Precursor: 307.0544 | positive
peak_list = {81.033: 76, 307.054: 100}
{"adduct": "[M+H]+", "formula": "C17H10N2O2S", "smiles": "O=c1cc2sc3ccccc3c(=O)n2nc1-c1ccccc1", "instrument": "Orbitrap ID-X", "collision_energy": "NCE 20%"}
